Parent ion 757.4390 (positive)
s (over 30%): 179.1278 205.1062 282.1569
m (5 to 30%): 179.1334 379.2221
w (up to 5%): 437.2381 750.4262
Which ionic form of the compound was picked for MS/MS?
[2M+H]+
Candidate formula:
C21H26N6O
Major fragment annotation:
379.2221 C21H27N6O+, 179.1278 C9H15N4+
Give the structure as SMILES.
Cc1cccc2[nH]cc(CCNC(=O)N3CCC(Nc4cccnn4)CC3)c12
Instrument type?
Bruker timsTOF Pro 2
Which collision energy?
60 eV
